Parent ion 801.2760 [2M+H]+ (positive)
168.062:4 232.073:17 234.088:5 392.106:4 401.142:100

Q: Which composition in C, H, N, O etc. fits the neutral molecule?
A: C20H18F2N4O3
Q: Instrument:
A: Bruker timsTOF Pro 2
Q: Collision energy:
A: 20/40/60 eV combined
Q: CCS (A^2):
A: 270.1
